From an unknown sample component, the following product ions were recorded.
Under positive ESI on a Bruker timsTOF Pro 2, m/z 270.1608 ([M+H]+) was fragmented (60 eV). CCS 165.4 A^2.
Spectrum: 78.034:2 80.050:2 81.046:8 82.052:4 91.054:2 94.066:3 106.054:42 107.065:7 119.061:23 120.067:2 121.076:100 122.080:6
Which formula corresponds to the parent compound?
C16H19N3O
Enter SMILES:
Cc1cccc(N(C)C(=O)C2CCn3ccnc3C2)c1
